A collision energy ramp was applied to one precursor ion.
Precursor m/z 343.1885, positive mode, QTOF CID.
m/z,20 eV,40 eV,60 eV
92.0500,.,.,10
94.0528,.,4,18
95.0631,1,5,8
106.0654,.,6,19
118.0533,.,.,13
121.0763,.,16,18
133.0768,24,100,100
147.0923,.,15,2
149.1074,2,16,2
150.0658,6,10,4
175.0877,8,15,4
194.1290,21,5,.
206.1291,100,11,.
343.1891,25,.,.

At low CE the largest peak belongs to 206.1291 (C11H16N3O+); by high CE, 133.0768 (C8H9N2+) is largest.
Q: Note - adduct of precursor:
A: [M+H]+
Q: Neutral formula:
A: C17H22N6O2
Q: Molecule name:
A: 6-methyl-N-{[(2S,3R)-1-methyl-2-(1-methyl-1H-pyrazol-4-yl)-6-oxopiperidin-3-yl]methyl}pyridazine-4-carboxamide
Q: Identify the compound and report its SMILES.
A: Cc1cc(C(=O)NCC2CCC(=O)N(C)C2c2cnn(C)c2)cnn1
